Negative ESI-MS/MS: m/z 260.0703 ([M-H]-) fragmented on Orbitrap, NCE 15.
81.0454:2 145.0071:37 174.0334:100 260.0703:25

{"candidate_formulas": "C10H8FN7O (+0.5 ppm), C12H12ClN5 (-2.1 ppm), C9H15N3O4S (-2.9 ppm), C11H16ClNO4 (+3.0 ppm); 17 CHNOPSFCl formulas within 5 ppm", "formula": "C9H15N3O4S", "fragments": "174.0334 C5H8N3O2S-, 145.0071 C4H5N2O2S-", "smiles": "CN(C(C)(C)C(=O)O)S(=O)(=O)c1ccnn1C"}
